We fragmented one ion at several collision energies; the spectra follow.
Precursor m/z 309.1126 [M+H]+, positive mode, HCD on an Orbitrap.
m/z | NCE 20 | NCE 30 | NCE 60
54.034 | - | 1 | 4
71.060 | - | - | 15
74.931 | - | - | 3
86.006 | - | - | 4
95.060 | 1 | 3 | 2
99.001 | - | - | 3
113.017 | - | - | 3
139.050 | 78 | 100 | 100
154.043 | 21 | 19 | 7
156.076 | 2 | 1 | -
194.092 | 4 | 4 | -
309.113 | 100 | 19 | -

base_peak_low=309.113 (C12H17N6O2S+); base_peak_high=139.050 (C6H7N2O2+)
{"formula": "C12H16N6O2S", "smiles": "COc1nn(C)cc1C(=O)NC1CN(c2nnc(C)s2)C1"}
